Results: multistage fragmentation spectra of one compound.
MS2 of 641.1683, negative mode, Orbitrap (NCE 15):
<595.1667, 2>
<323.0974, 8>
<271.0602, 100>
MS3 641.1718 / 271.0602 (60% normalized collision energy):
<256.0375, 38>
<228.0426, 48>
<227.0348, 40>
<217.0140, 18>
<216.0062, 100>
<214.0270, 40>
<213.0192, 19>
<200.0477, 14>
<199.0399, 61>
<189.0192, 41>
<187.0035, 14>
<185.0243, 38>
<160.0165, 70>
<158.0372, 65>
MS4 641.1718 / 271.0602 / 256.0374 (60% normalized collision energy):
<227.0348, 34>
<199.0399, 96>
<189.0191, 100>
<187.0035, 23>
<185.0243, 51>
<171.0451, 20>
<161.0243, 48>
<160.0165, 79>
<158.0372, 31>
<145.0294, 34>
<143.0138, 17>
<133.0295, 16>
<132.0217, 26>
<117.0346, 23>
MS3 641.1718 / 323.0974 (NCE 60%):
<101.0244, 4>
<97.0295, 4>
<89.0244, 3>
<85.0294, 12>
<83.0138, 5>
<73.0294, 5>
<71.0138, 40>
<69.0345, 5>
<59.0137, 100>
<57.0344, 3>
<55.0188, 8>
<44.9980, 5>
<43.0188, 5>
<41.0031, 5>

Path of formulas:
C28H33O17-, minus C13H22O12 gives C15H11O5-, minus CH3 gives C14H8O5-
C28H33O17-, minus C16H14O7 gives C12H19O10-
{"adduct": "[M+HCOO]-", "formula": "C27H32O15", "name": "Isorubrofusarin-6-O-|A-gentiobioside", "smiles": "COc1cc(OC2OC(COC3OC(CO)C(O)C(O)C3O)C(O)C(O)C2O)c2c(c1)cc(O)c1c(=O)cc(C)oc12"}
